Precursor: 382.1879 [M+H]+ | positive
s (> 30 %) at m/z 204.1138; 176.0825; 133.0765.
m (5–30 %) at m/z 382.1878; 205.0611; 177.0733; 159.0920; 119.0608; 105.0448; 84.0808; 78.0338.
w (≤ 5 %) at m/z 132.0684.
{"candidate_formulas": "C20H23N5O3 (+1.4 ppm), C12H27F4N5O2S (-4.0 ppm), C11H26F3N5O6 (-7.6 ppm), C17H24F5N3O (-8.7 ppm), C17H25ClFN7 (-9.9 ppm); 60 CHNOPSFCl formulas within 10 ppm", "formula": "C20H23N5O3", "diagnostic_ions": "84.0808 = tetrahydropyridinium (piperidine type)", "rdbe": "12", "groups": "methoxy; benzene ring; pyridine; piperidine", "smiles": "COc1ccc(-c2noc(N3CCC(Nc4cccnc4)CC3)n2)cc1OC", "instrument": "Bruker timsTOF Pro 2", "collision_energy": "20/40/60 eV combined", "ccs": "187.7"}
